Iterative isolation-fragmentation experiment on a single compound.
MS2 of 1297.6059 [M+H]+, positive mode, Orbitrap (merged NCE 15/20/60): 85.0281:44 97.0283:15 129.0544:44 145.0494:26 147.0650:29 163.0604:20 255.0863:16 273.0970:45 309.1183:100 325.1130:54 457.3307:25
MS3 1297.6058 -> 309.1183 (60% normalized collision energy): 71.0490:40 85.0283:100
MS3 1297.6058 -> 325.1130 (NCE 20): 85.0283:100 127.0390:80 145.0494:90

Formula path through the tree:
C60H97O30+ -(C48H76O21)-> C12H21O9+
C60H97O30+ -(C48H76O20)-> C12H21O10+
Chemical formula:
C60H96O30
Any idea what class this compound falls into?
Terpene glycosides
Report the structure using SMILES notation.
C1CC(C)(C)CC2C3=CCC4C5(C)CC(O)C(OC6OC(CO)C(O)C(O)C6O)C(C)(C(=O)O)C5CCC4(C)C3(C)CCC12C(=O)OC1OC(COC2OC(CO)C(OC3OC(C)C(O)C(O)C3O)C(O)C2O)C(O)C(O)C1OC1OC(CO)C(O)C(O)C1O
